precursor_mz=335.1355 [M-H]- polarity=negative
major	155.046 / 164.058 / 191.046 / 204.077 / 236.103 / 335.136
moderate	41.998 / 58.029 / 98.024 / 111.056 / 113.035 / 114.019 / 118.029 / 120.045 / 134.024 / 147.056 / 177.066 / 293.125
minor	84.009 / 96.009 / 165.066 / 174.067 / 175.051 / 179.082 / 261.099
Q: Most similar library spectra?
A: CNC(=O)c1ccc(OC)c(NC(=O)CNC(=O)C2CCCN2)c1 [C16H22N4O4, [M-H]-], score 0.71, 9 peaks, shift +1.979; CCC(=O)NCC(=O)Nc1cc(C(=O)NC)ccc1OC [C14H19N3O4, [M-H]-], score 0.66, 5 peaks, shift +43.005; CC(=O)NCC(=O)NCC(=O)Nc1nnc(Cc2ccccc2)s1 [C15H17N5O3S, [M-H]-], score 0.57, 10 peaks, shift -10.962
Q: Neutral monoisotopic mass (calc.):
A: 336.1434
Q: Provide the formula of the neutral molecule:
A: C15H20N4O5
Q: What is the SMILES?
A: CNC(=O)c1ccc(OC)c(NC(=O)CNC(=O)CNC(C)=O)c1
Q: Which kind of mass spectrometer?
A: Orbitrap ID-X
Q: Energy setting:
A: NCE 20/30/60 merged
